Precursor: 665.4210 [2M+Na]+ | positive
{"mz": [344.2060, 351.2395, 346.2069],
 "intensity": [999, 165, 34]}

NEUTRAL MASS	321.2165
FORMULA	C16H27N5O2
FRAGMENTS	344.2060 C16H27N5NaO2+
INSTRUMENT	Bruker timsTOF Pro 2
COLLISION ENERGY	20 eV
CCS	253.0
